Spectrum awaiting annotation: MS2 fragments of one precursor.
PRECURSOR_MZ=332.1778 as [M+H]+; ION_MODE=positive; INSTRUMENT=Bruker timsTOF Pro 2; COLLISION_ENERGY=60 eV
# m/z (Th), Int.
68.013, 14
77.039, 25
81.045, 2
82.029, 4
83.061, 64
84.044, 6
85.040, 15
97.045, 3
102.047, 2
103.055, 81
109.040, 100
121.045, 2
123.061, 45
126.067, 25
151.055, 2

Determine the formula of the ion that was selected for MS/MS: C18H23FN3O2+. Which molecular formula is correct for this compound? C18H22FN3O2. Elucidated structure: Cc1c(C(=O)NC2c3cccc(F)c3OC2C)cnn1CC(C)C.
